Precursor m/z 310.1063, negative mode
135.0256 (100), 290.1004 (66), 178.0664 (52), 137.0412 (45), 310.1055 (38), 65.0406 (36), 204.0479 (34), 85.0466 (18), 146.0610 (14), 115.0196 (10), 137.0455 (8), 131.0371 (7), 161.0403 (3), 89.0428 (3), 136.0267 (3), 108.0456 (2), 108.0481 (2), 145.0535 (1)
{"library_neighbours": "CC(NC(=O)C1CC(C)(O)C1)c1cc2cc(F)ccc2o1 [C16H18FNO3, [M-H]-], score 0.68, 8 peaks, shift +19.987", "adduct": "[M-H]-", "neutral_mass": "311.1133", "candidate_formulas": "C16H16F3NO2 (+0.8 ppm), C13H17F4NO3 (-2.8 ppm), C10H18F5NO4 (-6.5 ppm), C14H15F6N (+8.7 ppm), C13H20F3NO2S (-10.0 ppm); 43 CHNOPSFCl formulas within 10 ppm", "formula": "C16H16F3NO2", "fragments": "290.1004 C16H14F2NO2-; 204.0479 C11H7FNO2-; 161.0403 C10H6FO-; 146.0610 C9H8NO-; 137.0412 C8H6FO-; 135.0256 C8H4FO-; 85.0466 C5H6F-", "smiles": "CC(NC(=O)CC1CC(F)(F)C1)c1cc2cc(F)ccc2o1", "instrument": "Bruker timsTOF Pro 2", "collision_energy": "stepped 20/40/60 eV", "ccs": "173.2"}
